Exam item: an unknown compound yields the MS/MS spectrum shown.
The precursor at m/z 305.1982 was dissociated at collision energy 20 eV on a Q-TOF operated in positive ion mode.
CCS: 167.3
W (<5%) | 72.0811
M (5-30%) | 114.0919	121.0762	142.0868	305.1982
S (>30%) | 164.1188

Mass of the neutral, [M+H]+ basis: 305.1982 - 1.0073 = 304.1909 Da
Of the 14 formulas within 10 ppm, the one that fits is C16H24N4O2 (+3.3 ppm, RDBE 7).
Assign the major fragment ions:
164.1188 C9H14N3+, loss of C7H11NO2
142.0868 C7H12NO2+, loss of C9H13N3
121.0762 C7H9N2+, loss of C9H16N2O2
114.0919 C6H12NO+, loss of C10H13N3O
72.0811 C4H10N+, loss of C12H15N3O2; valine immonium
Substructure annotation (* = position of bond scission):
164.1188 *N1CCN(c2ccccn2)CC1
142.0868 *C(=O)C(NC(C)=O)C(C)C
114.0919 *C(NC(C)=O)C(C)C
72.0811 *NC(*)C(C)C
It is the C16H24N4O2 compound drawn as CC(=O)NC(C(=O)N1CCN(c2ccccn2)CC1)C(C)C.
